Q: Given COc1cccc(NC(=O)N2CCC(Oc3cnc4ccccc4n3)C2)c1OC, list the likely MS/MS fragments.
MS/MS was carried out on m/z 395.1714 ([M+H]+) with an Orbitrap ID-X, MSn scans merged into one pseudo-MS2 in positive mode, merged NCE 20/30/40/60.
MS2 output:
mz,intensity,formula
41.0386,10,C3H5+
68.0493,5,C4H6N+
69.0333,4,C4H5O+
70.0649,51,C4H8N+
96.0442,17,C5H6NO+
129.0446,10,C8H5N2+
129.0572,6,
130.0399,5,
139.0627,6,C7H9NO2+
147.0551,16,C8H7N2O+
154.0862,8,C8H12NO2+
155.0602,6,C10H7N2+
156.0680,23,C10H8N2+
171.0916,19,C11H11N2+
180.0656,5,C9H10NO3+
199.0865,9,C12H11N2O+
216.1135,4,C12H14N3O+
242.0924,100,C13H12N3O2+
249.1235,19,C13H17N2O3+
395.1719,9,C21H23N4O4+
